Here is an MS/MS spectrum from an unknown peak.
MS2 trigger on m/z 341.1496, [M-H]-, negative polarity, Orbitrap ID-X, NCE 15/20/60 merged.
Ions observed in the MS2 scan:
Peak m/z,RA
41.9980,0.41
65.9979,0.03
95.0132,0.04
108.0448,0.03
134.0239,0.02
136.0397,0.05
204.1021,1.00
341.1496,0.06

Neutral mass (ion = [M-H]-): 341.1496 + 1.0073 = 342.1569 Da.
Accurate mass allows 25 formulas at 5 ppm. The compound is C19H22N2O4 (-3.2 ppm, 10 rings plus double bonds).
Fragment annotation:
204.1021 C12H14NO2-, loss of C7H7NO2
136.0397 C7H6NO2-, loss of C12H15NO2
108.0448 C6H6NO-, loss of C13H15NO3
95.0132 C5H3O2-, loss of C14H18N2O2
41.9980 CNO-, loss of C18H21NO3; cyanate
So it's CC(O)(CCc1ccccc1)CNC(=O)Nc1ccc2c(c1)OCO2, which fits C19H22N2O4.
FYI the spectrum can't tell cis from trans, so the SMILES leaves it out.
